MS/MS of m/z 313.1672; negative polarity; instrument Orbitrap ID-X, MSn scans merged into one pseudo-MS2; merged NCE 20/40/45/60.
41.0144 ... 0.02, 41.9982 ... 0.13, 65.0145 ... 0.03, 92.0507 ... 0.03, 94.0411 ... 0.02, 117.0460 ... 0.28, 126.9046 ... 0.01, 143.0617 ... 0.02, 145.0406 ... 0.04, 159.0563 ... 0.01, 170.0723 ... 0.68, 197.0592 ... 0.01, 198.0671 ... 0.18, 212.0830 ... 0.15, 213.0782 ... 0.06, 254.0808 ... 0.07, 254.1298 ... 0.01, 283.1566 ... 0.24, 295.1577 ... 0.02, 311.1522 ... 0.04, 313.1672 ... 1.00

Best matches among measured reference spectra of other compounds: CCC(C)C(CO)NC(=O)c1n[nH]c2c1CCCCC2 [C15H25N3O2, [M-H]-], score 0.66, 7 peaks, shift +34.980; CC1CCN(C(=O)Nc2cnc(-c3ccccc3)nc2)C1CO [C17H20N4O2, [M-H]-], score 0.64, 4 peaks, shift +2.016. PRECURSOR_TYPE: [M-H]-. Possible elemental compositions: C9H24ClFN8O (-0.3 ppm), C17H22N4O2 (+0.6 ppm), C12H25F3N4S (-2.3 ppm), C15H27N2O3P (-4.6 ppm), C16H26O6 (+4.9 ppm); 15 CHNOPSFCl formulas within 5 ppm. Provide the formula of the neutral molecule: C17H22N4O2. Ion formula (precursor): C17H21N4O2-. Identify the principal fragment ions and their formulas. 283.1566 C16H19N4O-, 170.0723 C10H8N3-, 117.0460 C7H5N2-. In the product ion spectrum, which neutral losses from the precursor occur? CH2O (formaldehyde) to 283.1566. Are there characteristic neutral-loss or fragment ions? 41.9982 = cyanate. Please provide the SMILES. CCC(C)C(CO)NC(=O)c1cccc(Nc2ncccn2)c1.
